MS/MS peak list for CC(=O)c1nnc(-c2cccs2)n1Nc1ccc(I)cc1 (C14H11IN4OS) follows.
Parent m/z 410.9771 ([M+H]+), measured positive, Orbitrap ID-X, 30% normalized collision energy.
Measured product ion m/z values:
52.031:23 94.041:137 202.936:41[C6H4I+] 217.946:124[C6H5IN+] 218.954:219[C6H6IN+] 220.946:258 229.946:22 230.942:999 232.957:43 410.979:49[C14H12IN4OS+]
